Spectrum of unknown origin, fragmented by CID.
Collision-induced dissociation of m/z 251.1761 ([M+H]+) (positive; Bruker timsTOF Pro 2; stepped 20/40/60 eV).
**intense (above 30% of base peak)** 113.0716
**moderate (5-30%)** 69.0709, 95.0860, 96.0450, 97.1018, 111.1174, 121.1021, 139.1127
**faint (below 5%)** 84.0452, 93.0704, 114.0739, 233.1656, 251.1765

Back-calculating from [M+H]+, 251.1761 - 1.0073 yields a neutral mass of 250.1688 Da.
My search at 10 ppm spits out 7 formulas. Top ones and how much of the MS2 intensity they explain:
C14H22N2O2 +2.8 ppm, 98%
C12H27O3P -3.8 ppm, 19%
C9H23ClN6 +6.2 ppm, 19%
C7H19FN8O +8.9 ppm, 66%
For C14H22N2O2, m/z 111.1174 corresponds to C8H15+; C7H19FN8O offers no such fragment.
Top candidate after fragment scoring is C14H22N2O2 at +2.8 ppm with RDBE 5.
Formulas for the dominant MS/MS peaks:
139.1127 C9H15O+, loss of C5H8N2O
121.1021 C9H13+, loss of C5H10N2O2
113.0716 C5H9N2O+, loss of C9H14O
111.1174 C8H15+, loss of C6H8N2O2
97.1018 C7H13+, loss of C7H10N2O2
96.0450 C5H6NO+, loss of C9H17NO
95.0860 C7H11+, loss of C7H12N2O2
93.0704 C7H9+, loss of C7H14N2O2
69.0709 C5H9+, loss of C9H14N2O2
Fragmentation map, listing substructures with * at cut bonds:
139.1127 *C(=O)CC1CCCCC1C
113.0716 *NCc1nocc1C
111.1174 *CC1CCCCC1C
97.1018 *C1CCCCC1C
The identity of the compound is c1(CNC(=O)CC2CCCCC2C)nocc1C, formula C14H22N2O2.
